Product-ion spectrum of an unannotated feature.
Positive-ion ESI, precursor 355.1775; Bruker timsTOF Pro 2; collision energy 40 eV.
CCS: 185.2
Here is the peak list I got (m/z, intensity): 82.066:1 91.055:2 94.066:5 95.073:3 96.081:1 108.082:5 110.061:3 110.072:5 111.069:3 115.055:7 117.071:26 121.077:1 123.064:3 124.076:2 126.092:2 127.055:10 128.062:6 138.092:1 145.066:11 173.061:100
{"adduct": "[M+H]+", "neutral_mass": "354.1692", "precursor_ion": "C19H23N4O3+", "fragments": "173.061 C11H9O2+, 145.066 C10H9O+, 127.055 C10H7+, 117.071 C9H9+, 115.055 C9H7+", "formula": "C19H22N4O3", "rdbe": "11", "groups": "amide; methoxy; benzene ring; pyrrolidine; furan", "smiles": "CCc1c(C(=O)N2CC(OC)C(c3cn(C)nn3)C2)oc2ccccc12"}
